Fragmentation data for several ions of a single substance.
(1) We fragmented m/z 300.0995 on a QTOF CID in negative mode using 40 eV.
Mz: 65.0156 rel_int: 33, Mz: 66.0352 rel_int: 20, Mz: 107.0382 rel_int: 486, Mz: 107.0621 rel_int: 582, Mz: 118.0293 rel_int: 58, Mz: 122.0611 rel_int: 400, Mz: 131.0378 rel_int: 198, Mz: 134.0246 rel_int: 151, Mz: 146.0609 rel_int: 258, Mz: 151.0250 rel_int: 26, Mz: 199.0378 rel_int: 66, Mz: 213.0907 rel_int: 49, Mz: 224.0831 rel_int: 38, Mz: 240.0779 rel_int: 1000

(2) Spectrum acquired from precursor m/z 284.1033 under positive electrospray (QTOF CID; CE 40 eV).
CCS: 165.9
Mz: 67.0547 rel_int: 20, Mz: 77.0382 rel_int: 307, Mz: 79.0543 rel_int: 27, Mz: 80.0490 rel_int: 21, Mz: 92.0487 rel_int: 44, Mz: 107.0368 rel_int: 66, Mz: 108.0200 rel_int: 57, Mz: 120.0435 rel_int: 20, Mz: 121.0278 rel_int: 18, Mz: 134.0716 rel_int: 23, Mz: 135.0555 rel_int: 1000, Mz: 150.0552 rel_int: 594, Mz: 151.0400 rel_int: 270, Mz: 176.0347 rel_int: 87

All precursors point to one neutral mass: 301.1068 from 300.0995 as [M-H]-, 301.1066 from 284.1033 as [M+H-H2O]+.
Based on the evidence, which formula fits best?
C15H15N3O4
MS2 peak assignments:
from the [M-H]- precursor, 240.0779 C13H10N3O2-, 131.0378 C8H5NO-, 122.0611 C7H8NO-, 107.0621 C6H7N2-, 107.0382 C6H5NO-
What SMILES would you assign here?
COc1cc(NC(=O)c2cc(C3CC3)[nH]n2)ccc1C(=O)O
